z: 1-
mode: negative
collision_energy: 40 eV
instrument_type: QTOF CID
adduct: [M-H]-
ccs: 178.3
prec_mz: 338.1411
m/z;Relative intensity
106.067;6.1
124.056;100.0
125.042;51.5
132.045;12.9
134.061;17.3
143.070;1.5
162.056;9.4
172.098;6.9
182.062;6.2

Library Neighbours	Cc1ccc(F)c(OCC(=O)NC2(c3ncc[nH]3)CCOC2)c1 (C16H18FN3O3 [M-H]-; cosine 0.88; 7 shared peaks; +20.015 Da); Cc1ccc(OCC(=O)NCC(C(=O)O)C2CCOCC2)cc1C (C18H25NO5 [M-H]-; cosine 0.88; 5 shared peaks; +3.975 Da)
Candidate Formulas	C17H22FNO5 (+0.5 ppm), C16H23FN3O2P (-8.3 ppm), C13H23F6NS (+8.4 ppm); 46 CHNOPSFCl formulas within 10 ppm
Formula	C17H22FNO5
Smiles	Cc1ccc(F)c(OCC(=O)NCC(C(=O)O)C2CCOCC2)c1
Name	3-[2-(2-fluoro-5-methylphenoxy)acetamido]-2-(oxan-4-yl)propanoic acid
